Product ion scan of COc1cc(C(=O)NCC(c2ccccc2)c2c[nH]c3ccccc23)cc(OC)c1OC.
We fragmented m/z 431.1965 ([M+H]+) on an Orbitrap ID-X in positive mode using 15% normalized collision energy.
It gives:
```text
195.0653 <100> (C10H11O4+)
212.0918 <4> (C10H14NO4+)
220.1122 <88> (C16H14N+)
314.1389 <55> (C18H20NO4+)
431.1971 <10> (C26H27N2O4+)
```
